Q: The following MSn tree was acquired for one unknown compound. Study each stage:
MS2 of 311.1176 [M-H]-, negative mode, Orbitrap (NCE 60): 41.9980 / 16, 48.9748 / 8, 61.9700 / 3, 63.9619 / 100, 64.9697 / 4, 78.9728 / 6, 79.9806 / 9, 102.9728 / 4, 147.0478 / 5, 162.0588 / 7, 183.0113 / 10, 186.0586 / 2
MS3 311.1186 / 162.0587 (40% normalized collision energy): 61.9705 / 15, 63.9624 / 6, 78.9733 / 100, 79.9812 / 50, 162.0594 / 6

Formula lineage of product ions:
C13H19N4O3S-, minus C7H7N3O gives C6H12NO2S-
Chemical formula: C13H20N4O3S. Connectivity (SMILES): O=C(NS(=O)(=O)C1CCCCC1)c1cn(CC2CC2)nn1.
